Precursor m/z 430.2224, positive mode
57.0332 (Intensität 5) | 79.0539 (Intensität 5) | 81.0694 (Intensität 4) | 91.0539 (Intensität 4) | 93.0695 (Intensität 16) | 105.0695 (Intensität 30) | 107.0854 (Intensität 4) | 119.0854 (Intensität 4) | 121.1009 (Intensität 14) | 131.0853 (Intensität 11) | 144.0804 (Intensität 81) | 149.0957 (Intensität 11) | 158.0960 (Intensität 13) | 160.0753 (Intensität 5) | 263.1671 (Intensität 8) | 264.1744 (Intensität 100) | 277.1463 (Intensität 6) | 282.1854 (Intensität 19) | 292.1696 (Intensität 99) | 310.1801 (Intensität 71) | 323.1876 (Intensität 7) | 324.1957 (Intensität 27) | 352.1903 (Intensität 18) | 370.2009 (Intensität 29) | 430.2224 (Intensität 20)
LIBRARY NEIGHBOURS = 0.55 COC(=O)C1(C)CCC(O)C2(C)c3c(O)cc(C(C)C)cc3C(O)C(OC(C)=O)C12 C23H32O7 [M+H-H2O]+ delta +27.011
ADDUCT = [M+H]+
NEUTRAL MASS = 429.2151
FORMULA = C24H31NO6
FRAGMENTS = 370.2009 C22H28NO4+; 324.1957 C21H26NO2+; 310.1801 C20H24NO2+; 292.1696 C20H22NO+; 264.1744 C19H22N+
RDBE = 10
SMILES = C=C1CC23CC4C5C6(C)CC(OC(C)=O)CC57C2C(O)C1C(OC(C)=O)C3(O)C7N4C6
NAME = Guan-fu base A
INSTRUMENT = Orbitrap ID-X
COLLISION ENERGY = NCE 60
